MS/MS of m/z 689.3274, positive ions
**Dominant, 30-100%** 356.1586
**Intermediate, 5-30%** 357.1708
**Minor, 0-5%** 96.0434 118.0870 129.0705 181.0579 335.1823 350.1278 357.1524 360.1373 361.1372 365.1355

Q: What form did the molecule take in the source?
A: [2M+Na]+
Q: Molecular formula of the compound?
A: C17H23N3O4
Q: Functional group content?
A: ester; amide; methoxy; furan; pyrazole
Q: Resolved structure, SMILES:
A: c1c(C(=O)N(C)Cc2cc(C(=O)OC)c(C)o2)cnn1C(C)(C)C
Q: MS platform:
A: Bruker timsTOF Pro 2
Q: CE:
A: 60 eV
Q: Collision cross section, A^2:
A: 261.0
